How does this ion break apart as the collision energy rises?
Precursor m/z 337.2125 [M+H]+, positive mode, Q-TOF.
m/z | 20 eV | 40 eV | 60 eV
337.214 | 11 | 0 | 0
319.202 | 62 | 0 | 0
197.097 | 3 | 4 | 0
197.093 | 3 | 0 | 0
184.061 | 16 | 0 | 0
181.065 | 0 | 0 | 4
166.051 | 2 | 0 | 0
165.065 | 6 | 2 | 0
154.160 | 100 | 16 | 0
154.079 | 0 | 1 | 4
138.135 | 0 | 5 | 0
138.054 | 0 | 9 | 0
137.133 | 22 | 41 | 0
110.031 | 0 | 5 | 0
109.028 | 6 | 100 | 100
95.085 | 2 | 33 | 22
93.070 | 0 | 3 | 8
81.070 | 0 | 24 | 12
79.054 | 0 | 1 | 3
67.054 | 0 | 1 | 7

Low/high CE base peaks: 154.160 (C10H20N+) / 109.028 (C6H5O2+).
FORMULA: C18H28N2O4
SMILES: Cc1occc1C(=O)NCC(=O)NC1(CO)CC(C)CC(C)(C)C1
